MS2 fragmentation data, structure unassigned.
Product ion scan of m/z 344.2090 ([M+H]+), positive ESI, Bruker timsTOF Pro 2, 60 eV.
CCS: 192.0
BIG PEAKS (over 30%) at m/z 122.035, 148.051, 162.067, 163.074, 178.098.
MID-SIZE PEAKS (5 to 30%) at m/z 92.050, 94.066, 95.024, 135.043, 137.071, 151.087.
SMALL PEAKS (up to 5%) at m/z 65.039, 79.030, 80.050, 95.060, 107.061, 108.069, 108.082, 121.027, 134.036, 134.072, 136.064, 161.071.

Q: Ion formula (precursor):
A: C18H26N5O2+
Q: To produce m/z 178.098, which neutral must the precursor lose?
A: C9H14N2O
Q: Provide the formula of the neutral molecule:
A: C18H25N5O2
Q: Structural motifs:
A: methoxy, urea, pyridine, pyrimidine
Q: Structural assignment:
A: COCCN(Cc1cccnc1)C(=O)Nc1cnc(C(C)(C)C)nc1
